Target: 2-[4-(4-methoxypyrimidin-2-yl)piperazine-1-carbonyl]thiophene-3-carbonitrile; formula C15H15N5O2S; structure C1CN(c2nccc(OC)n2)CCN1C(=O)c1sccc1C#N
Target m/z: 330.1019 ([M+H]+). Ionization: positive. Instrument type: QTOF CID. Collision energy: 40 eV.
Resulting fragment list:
|| Peak || m/z || Height || assignment ||
|| 1 || 109.0407 || 7 || C5H5N2O+ ||
|| 2 || 126.0661 || 2 || C5H8N3O+ ||
|| 3 || 135.0022 || 6 || C6H3N2S+ ||
|| 4 || 135.9864 || 100 || C6H2NOS+ ||
|| 5 || 152.0831 || 22 || C7H10N3O+ ||
|| 6 || 178.0983 || 6 || C9H12N3O+ ||
|| 7 || 179.0287 || 14 || C8H7N2OS+ ||
|| 8 || 205.0454 || 3 ||  ||
|| 9 || 330.1012 || 6 || C15H16N5O2S+ ||
Ion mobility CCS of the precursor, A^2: 169.9
